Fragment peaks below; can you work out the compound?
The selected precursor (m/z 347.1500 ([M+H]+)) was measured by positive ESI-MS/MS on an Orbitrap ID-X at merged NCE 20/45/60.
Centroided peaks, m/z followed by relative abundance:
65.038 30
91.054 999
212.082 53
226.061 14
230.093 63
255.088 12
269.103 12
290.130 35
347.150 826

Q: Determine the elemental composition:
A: C20H18N4O2
Q: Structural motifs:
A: benzene ring, imidazole, pyrimidine
Q: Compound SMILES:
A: Cn1c(=O)c2c(nc(-c3ccccc3)n2C)n(Cc2ccccc2)c1=O
